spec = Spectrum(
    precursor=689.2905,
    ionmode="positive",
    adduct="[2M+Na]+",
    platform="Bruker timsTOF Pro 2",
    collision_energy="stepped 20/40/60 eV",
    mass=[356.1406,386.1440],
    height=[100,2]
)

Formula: C17H23N3O2S
Precursor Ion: C34H46N6NaO4S2+
Fragments: 356.1406 C17H23N3NaO2S+
